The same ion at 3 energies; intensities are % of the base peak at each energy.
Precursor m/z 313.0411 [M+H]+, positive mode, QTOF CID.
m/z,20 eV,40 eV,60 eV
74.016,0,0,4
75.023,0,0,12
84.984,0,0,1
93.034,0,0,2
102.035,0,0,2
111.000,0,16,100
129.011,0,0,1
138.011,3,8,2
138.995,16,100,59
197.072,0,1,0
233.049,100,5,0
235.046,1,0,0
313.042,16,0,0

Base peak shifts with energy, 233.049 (C12H10ClN2O+) first, then 111.000 (C6H4Cl+) at the top of the ramp.
FRAGMENTS	233.049 C12H10ClN2O+; 111.000 C6H4Cl+; 75.023 C6H3+
FORMULA	C13H13ClN2O3S
SMILES	CS(=O)(=O)C1(c2noc(-c3ccccc3Cl)n2)CCC1
